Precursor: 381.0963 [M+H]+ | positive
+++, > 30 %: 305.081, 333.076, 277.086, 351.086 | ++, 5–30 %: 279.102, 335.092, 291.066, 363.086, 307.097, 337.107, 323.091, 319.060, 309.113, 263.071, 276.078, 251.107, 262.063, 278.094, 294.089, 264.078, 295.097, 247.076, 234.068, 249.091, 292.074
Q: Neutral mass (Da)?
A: 380.0896
Q: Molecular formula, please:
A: C21H16O7
Q: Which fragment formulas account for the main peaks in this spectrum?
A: 363.086 C21H15O6+, 351.086 C20H15O6+, 335.092 C20H15O5+, 333.076 C20H13O5+, 305.081 C19H13O4+, 291.066 C18H11O4+, 279.102 C18H15O3+, 277.086 C18H13O3+
Q: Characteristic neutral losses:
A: H2O (water) to 363.086; CH2O (formaldehyde) to 351.086; CH2O2 (formic acid (or H2O + CO)) to 335.092
Q: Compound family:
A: Lignans, neolignans and related compounds / Arylnaphthalene lignans
Q: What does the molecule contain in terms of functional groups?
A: lactone; phenol; methoxy; benzene ring
Q: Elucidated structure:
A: COc1cc2c(O)c3c(c(-c4ccc5c(c4)OCO5)c2cc1OC)C(=O)OC3
Q: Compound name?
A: Diphyllin
Q: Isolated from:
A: Cleistanthus collinus, Justicia procumbens, among others
Q: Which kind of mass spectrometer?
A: Orbitrap ID-X
Q: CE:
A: NCE 45%
